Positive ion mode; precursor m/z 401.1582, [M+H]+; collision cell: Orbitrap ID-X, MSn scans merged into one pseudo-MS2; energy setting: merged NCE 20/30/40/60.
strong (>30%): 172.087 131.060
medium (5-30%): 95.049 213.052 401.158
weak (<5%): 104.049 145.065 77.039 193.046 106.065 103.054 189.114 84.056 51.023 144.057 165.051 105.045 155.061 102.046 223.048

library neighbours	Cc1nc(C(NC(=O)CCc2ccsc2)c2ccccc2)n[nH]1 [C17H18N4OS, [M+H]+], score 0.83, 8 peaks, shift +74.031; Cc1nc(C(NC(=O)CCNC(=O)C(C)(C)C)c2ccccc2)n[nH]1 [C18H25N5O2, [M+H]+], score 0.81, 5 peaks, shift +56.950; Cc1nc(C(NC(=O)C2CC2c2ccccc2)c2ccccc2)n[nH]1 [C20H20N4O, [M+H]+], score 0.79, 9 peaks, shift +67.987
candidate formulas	C21H19F3N4O (-0.4 ppm), C16H25FN6OS2 (-1.5 ppm), C10H24F4N6O4S (-1.7 ppm), C15H29O10P (+2.7 ppm), C9H22F5N8O2P (-3.6 ppm); 66 CHNOPSFCl formulas within 5 ppm
formula	C21H19F3N4O
fragments	213.052 C11H8F3O+, 193.046 C11H7F2O+, 172.087 C10H10N3+, 145.065 C10H9O+, 106.065 C7H8N+, 104.049 C7H6N+, 103.054 C8H7+, 77.039 C6H5+
smiles	Cc1nc(C(NC(=O)C2CC2c2ccc(C(F)(F)F)cc2)c2ccccc2)n[nH]1
